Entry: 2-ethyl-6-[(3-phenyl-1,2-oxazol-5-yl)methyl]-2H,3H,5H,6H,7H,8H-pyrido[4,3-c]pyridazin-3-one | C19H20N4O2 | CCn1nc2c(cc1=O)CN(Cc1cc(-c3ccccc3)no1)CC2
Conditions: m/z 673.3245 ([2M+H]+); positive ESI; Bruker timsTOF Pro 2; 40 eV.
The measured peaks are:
337.1669 | 100 (C19H21N4O2+) / 192.1131 | 23 (C10H14N3O+) / 168.1013 | 16
CCS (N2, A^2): 249.4
